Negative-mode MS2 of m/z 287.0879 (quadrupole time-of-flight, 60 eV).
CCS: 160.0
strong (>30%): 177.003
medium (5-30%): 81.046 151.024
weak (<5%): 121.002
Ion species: [M-H]-
Give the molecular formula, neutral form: C10H11F3N6O
Structure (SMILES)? CCn1nc(C)cc1C(=O)Nc1nnc(C(F)(F)F)[nH]1
Identify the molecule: 1-ethyl-3-methyl-N-[5-(trifluoromethyl)-4H-1,2,4-triazol-3-yl]-1H-pyrazole-5-carboxamide
